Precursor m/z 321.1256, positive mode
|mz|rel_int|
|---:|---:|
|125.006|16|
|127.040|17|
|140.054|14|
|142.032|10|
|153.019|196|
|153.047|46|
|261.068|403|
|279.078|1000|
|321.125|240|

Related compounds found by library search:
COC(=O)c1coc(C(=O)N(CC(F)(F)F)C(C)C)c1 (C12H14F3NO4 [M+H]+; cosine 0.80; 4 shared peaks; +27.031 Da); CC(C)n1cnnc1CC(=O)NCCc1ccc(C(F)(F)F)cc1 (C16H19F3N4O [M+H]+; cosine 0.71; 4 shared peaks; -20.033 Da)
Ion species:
[M+H]+
Suggest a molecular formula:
C16H17FN2O4
Give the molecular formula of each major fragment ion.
279.078 C13H12FN2O4+, 261.068 C13H10FN2O3+, 153.047 C7H6FN2O+, 153.019 C7H5O4+
Loss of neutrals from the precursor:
C3H6 (propene) to 279.078
Give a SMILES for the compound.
COC(=O)c1coc(C(=O)Nc2ccc(F)cc2NC(C)C)c1
Which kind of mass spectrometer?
Bruker timsTOF Pro 2
CE:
20 eV
Collision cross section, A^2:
176.2
